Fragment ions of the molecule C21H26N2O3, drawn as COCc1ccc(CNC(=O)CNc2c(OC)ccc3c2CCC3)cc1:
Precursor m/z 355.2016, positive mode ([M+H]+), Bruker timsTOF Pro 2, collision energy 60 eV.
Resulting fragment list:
+++ (> 30 %): m/z 160.0763 [C10H10NO+],161.0840 [C10H11NO+],146.0606 [C9H8NO+],145.0890 [C10H11N+],144.0813 [C10H10N+]
++ (5–30 %): m/z 91.0544 [C7H7+],176.1077 [C11H14NO+],148.0762 [C9H10NO+],105.0700 [C8H9+],103.0540 [C8H7+],119.0493 [C8H7O+],120.0810 [C8H10N+],115.0547 [C9H7+],118.0654 [C8H8N+]
CCS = 193.0
